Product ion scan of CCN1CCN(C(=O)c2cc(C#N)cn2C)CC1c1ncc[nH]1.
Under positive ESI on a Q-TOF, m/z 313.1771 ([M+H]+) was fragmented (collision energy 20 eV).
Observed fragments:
mz: 245.1403, 313.1782, 111.0923, 69.0455, 112.0996
Int.: 100, 16, 8, 6, 5
CCS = 176.8
